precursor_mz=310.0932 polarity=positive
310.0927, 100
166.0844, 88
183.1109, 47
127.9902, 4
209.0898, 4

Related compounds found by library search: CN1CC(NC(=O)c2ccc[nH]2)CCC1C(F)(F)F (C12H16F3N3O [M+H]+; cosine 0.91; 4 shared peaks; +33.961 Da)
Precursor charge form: [M+H]+
Elemental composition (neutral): C12H15ClF3N3O
Which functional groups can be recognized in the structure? amide, tertiary amine, piperidine, trifluoromethyl, aryl chloride
Name: 4-chloro-N-[1-methyl-6-(trifluoromethyl)piperidin-3-yl]-1H-pyrrole-2-carboxamide
Please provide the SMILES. CN1CC(NC(=O)c2cc(Cl)c[nH]2)CCC1C(F)(F)F
Instrument: Bruker timsTOF Pro 2
Energy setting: 20 eV
Collision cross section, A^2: 166.9
